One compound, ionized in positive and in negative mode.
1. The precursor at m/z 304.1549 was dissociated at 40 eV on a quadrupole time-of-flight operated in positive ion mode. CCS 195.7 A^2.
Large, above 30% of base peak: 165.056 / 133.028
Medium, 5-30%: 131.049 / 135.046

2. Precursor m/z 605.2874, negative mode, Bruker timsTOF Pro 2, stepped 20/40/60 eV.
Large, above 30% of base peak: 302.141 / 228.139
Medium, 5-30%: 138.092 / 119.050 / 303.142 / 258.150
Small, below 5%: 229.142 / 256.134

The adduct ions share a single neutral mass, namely 303.1476 from 304.1549 as [M+H]+; 303.1473 from 605.2874 as [2M-H]-.
FORMULA: C17H21NO4
FRAGMENTS: from the [M+H]+ precursor, 165.056 C9H9O3+, 135.046 C8H7O2+, 133.028 C8H5O2+, 131.049 C9H7O+
SMILES: COc1ccc(CNC(=O)C2C3CCCCC32)cc1C(=O)O
